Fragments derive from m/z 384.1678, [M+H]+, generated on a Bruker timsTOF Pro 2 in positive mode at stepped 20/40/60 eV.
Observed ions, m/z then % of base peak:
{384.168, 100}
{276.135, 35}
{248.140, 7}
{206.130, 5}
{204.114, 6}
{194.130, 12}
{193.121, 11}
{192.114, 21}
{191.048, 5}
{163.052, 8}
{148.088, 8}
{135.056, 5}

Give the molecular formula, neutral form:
C19H21N5O4
Proposed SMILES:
CN(C(=O)CCc1nc(-c2ccoc2)no1)c1ccc(N2CCOCC2)nc1
